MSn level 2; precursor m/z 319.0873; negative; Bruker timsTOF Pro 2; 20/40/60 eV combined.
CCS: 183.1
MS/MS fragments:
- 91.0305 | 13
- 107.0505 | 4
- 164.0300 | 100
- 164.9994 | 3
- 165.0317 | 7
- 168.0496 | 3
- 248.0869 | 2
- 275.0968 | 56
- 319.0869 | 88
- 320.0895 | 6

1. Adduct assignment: [M-H]-
2. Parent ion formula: C14H15N4O3S-
3. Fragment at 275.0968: C13H15N4OS-
4. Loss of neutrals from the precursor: CO2 (carbon dioxide) to 275.0968
5. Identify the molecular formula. C14H16N4O3S
6. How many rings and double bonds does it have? 9
7. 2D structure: Cn1cc(-c2nc(C(=O)N3CCCC(C(=O)O)C3)cs2)cn1
